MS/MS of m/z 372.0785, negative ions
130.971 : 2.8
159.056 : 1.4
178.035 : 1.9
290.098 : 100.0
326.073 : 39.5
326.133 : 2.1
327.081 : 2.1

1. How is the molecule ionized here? [M+HCOO]-
2. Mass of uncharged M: 327.0808
3. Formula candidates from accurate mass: C12H11F6N3O (-1.0 ppm), C14H18ClN3O2S (-1.6 ppm), C15H19ClNO3P (+3.6 ppm); 72 CHNOPSFCl formulas within 10 ppm
4. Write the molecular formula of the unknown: C14H18ClN3O2S
5. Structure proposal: C(=O)(Cc1ccc(Cl)s1)NCCCc1nc(C(C)C)no1
6. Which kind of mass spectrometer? Bruker timsTOF Pro 2
7. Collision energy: 20 eV
8. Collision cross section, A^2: 192.6
